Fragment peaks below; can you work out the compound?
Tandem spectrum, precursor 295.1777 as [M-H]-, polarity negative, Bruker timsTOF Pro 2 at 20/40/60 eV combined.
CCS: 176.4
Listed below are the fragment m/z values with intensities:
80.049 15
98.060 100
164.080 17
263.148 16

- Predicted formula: C14H24N4O3
- What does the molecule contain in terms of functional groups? methoxy, urea, morpholine, pyrazole
- Inferred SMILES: COCC1COCCN1C(=O)Nc1cn(C)nc1C(C)C
